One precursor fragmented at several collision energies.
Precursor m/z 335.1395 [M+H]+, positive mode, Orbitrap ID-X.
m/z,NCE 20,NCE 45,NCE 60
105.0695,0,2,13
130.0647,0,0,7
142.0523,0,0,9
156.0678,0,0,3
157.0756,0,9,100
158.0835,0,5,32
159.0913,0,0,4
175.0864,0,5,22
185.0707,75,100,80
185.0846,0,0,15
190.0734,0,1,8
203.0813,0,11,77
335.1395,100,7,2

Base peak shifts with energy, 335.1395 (C20H19N2O3+) first, then 157.0756 (C10H9N2+) at the top of the ramp.
Major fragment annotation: 203.0813 C11H11N2O2+, 185.0707 C11H9N2O+, 175.0864 C10H11N2O+, 158.0835 C10H10N2+, 157.0756 C10H9N2+, 105.0695 C8H9+
Composition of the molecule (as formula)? C20H18N2O3
Write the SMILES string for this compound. Cc1ccc(C(=O)COC(=O)c2ccc3nc(C)c(C)nc3c2)cc1
